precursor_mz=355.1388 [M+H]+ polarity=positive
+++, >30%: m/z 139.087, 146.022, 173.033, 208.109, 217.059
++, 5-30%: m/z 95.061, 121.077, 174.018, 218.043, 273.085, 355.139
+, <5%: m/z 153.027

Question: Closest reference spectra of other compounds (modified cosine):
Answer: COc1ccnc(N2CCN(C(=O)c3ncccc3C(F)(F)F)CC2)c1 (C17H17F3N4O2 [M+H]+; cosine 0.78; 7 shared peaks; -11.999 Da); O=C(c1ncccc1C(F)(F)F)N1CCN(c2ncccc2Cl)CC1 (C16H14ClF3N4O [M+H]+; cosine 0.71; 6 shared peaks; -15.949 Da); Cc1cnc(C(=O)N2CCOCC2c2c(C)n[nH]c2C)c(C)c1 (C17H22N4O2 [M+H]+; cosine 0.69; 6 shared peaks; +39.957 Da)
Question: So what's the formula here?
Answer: C16H17F3N4O2
Question: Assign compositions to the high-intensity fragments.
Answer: 273.085 C12H12F3N2O2+, 218.043 C9H7F3NO2+, 217.059 C9H8F3N2O+, 208.109 C10H14N3O2+, 173.033 C7H4F3N2+, 146.022 C6H3F3N+, 139.087 C7H11N2O+
Question: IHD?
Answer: 9
Question: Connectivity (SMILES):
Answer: O=C(c1ncccc1C(F)(F)F)N1CCOC(Cn2cc(C)cn2)C1
Question: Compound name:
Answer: 2-[(4-methyl-1H-pyrazol-1-yl)methyl]-4-[3-(trifluoromethyl)pyridine-2-carbonyl]morpholine
Question: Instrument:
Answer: Bruker timsTOF Pro 2
Question: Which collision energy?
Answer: 40 eV
Question: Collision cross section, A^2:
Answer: 172.5
